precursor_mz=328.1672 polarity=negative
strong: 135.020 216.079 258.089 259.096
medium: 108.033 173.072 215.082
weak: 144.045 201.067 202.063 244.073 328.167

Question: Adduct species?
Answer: [M-H]-
Question: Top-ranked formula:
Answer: C18H23N3O3
Question: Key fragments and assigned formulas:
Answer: 259.096 C13H13N3O3-, 258.089 C13H12N3O3-, 216.079 C11H10N3O2-
Question: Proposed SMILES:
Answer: C1(Oc2ccc(NC(=O)C34CC3CN(C(C)=O)C4)cn2)CCCC1
Question: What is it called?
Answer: 3-acetyl-N-[6-(cyclopentyloxy)pyridin-3-yl]-3-azabicyclo[3.1.0]hexane-1-carboxamide
Question: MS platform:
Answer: Bruker timsTOF Pro 2
Question: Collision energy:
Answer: 40 eV
Question: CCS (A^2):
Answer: 194.2
